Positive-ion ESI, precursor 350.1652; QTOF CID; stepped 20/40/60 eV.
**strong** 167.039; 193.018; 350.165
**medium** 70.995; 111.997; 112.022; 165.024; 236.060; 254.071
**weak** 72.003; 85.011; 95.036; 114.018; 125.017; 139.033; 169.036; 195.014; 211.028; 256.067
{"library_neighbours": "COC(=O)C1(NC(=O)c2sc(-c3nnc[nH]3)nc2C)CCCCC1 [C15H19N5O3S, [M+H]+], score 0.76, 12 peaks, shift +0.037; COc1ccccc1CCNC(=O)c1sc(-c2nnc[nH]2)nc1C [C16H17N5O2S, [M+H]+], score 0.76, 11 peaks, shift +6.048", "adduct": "[M+H]+", "formula": "C16H23N5O2S", "smiles": "Cc1nc(-c2nnc[nH]2)sc1C(=O)NCCOC1CCCCC1C"}
